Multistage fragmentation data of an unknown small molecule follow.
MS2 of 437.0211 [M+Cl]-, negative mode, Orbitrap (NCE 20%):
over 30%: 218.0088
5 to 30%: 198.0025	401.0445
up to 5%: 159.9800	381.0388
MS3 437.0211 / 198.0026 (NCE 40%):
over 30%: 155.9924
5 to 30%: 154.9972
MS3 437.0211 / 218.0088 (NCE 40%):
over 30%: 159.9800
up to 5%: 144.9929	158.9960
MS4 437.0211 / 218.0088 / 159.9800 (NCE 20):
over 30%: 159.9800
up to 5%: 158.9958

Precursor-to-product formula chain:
C16H16ClF2N2O4S2-, minus C8H11ClFNO2S gives C8H5FNO2S-
C16H16ClF2N2O4S2-, minus C8H10ClNO2S gives C8H6F2NO2S-, minus C2H4NO gives C6H2F2OS-
1. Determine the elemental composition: C16H16F2N2O4S2
2. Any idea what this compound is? PEPA
3. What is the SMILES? NC(=O)COc1c(F)cc(SCCNS(=O)(=O)c2ccccc2)cc1F
